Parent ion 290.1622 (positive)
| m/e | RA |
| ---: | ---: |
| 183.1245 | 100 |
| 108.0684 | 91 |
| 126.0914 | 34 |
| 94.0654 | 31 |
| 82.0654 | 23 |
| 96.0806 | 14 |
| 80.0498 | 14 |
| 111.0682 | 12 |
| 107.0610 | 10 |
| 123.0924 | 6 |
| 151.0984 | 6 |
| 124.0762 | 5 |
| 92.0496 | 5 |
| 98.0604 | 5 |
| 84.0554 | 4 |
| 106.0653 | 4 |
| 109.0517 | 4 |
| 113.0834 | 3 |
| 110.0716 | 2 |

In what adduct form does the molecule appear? [M+H]+. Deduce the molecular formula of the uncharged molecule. C14H19N5O2. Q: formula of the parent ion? C14H20N5O2+. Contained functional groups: amide; methoxy; pyrrolidine. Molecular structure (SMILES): n1nc(C2CN(C(=O)c3[nH]ccc3C)CC2OC)cn1C. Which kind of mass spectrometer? Bruker timsTOF Pro 2. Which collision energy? 40 eV. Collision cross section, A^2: 243.7.
